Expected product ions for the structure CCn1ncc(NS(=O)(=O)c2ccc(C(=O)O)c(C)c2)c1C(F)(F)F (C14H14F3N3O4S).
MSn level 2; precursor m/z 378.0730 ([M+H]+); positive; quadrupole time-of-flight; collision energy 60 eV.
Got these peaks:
strong (>30%): 164.0433 [C5H5F3N3+] 144.0374 124.0280 117.0263 [C4H3F2N2+] 77.0392
medium (5-30%): 118.0418 135.0444 [C8H7O2+] 137.0325 [C4H4F3N2+]
CCS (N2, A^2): 184.0
